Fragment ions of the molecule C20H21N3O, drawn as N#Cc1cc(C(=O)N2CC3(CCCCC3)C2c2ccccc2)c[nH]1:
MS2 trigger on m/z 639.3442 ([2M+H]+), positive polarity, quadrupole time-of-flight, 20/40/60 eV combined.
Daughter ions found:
large | 320.1768
medium | 119.0229 / 148.0503 / 202.1617 / 287.1196
